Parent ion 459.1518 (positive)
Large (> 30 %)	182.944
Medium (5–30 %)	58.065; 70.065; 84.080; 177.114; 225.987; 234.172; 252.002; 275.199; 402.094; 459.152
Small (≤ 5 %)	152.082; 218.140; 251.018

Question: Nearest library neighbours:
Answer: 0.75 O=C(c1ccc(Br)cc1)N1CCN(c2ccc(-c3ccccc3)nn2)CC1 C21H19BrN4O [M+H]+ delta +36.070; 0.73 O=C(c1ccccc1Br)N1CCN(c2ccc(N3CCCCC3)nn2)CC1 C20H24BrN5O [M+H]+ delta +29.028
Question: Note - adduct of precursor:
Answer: [M+H]+
Question: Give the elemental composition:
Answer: C21H27BrN6O
Question: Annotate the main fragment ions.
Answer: 402.094 C18H21BrN5O+, 252.002 C11H11BrNO+, 234.172 C12H20N5+, 182.944 C7H4BrO+, 177.114 C9H13N4+
Question: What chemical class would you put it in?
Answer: Piperazines
Question: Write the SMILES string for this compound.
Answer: Cc1cc(N2CCN(C)CC2)nc(N2CCN(C(=O)c3ccc(Br)cc3)CC2)n1
Question: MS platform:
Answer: Orbitrap ID-X
Question: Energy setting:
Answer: NCE 45%
